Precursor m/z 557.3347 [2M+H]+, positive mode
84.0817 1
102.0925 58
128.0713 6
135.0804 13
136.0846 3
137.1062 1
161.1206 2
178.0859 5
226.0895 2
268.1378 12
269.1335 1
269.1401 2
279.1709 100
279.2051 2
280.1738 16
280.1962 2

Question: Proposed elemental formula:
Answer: C15H22N2O3
Question: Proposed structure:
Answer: COc1cc(C)cc(CNC(=O)N2CCOCC2C)c1
Question: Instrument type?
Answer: Bruker timsTOF Pro 2
Question: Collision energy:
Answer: 40 eV
Question: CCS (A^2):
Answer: 235.2
